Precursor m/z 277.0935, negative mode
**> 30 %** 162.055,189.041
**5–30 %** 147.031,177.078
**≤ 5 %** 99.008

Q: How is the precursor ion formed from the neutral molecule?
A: [M-H]-
Q: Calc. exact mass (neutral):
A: 278.1015
Q: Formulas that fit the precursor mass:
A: C8H18F3N2O3P (+0.2 ppm), C10H16F2N4OS (-1.8 ppm), C12H14N4O4 (-2.6 ppm), C10H13F3N4O2 (+6.2 ppm), C9H15FN4O5 (-6.7 ppm); 25 CHNOPSFCl formulas within 10 ppm
Q: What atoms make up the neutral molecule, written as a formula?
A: C12H14N4O4
Q: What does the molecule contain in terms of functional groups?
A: carboxylic acid; amide; pyridine; imidazole
Q: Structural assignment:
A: Cn1c(=O)n(C)c2nc(NC(=O)CCC(=O)O)ccc21
Q: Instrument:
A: Bruker timsTOF Pro 2
Q: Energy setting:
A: 40 eV
Q: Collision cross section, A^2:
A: 170.6
